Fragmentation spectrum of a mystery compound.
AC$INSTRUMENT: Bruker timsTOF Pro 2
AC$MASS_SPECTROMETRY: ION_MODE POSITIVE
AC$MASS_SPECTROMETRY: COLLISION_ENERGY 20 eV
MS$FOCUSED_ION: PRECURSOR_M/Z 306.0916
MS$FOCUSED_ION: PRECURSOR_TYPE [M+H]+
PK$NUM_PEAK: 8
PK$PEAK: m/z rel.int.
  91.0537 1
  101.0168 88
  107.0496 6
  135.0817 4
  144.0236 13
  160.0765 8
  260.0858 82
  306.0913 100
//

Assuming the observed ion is [M+H]+, M is 306.0916 - 1.0073 = 305.0843 Da.
Of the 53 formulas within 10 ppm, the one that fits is C14H15N3O3S (+3.0 ppm, RDBE 9).
The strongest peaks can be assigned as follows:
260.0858 C13H14N3OS+, loss of formic acid (or H2O + CO) (CH2O2)
160.0765 C10H10NO+, loss of C4H6N2O2S
144.0236 C4H6N3OS+, loss of C10H10O2
135.0817 C9H11O+, loss of C5H5N3O2S
107.0496 C7H7O+, loss of C7H9N3O2S
101.0168 C3H5N2S+, loss of C11H11NO3
Fragment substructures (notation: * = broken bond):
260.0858 *C(CC)(NC(=O)c1snnc1C)c1ccccc1
144.0236 *NC(=O)c1snnc1C
101.0168 *c1snnc1C
Match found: C14H15N3O3S / CCC(NC(=O)c1snnc1C)(C(=O)O)c1ccccc1
